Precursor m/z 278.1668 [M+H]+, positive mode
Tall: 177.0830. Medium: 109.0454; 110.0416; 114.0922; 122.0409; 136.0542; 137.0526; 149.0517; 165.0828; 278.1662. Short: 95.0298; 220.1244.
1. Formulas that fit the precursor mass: C17H24ClN (-0.7 ppm), C15H20FN3O (+1.7 ppm), C12H21F2N3O2 (-2.4 ppm), C14H25ClFNO (-4.9 ppm); 10 CHNOPSFCl formulas within 10 ppm
2. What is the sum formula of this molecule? C15H20FN3O
3. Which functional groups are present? alcohol, tertiary amine, benzene ring, imidazole, aryl fluoride
4. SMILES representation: CCn1c(CN(CCO)C2CC2)nc2cc(F)ccc21
5. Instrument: Bruker timsTOF Pro 2
6. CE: stepped 20/40/60 eV
7. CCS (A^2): 161.9
